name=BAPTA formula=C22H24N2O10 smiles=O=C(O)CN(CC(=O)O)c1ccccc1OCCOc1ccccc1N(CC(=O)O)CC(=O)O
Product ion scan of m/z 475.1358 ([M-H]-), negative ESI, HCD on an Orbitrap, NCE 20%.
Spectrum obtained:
Large (>30%): 475.1334
Medium (5-30%): 206.0452,417.1284,457.1230
Small (<5%): 117.0556,385.1386
